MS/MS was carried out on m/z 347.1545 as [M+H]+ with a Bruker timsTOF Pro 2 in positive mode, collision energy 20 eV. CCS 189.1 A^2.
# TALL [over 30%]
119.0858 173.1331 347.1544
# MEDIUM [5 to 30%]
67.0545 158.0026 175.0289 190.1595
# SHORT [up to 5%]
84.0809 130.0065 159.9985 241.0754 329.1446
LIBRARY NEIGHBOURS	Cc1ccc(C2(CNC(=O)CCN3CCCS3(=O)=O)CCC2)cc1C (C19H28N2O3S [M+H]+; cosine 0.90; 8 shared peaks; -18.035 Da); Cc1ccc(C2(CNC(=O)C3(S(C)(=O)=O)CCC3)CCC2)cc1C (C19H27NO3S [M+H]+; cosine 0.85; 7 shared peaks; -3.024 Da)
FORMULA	C17H22N4O2S
FRAGMENTS	190.1595 C13H20N+, 173.1331 C13H17+, 158.0026 C4H4N3O2S+, 119.0858 C9H11+, 67.0545 C5H7+
SMILES	Cc1ccc(C2(CNC(=O)CSc3n[nH]c(=O)[nH]3)CCC2)cc1C
